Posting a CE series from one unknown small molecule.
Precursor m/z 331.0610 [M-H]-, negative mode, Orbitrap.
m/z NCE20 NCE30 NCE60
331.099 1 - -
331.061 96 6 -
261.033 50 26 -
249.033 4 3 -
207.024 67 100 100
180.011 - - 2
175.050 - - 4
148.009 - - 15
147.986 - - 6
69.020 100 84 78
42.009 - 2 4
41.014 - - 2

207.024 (C9H7N2O2S-) becomes the base peak at high energy, while 69.020 (CHN4-) holds that role at low energy.
formula	C13H12N6O3S
smiles	COC(=O)c1ccc2nc(NC(=O)CCn3cnnn3)sc2c1
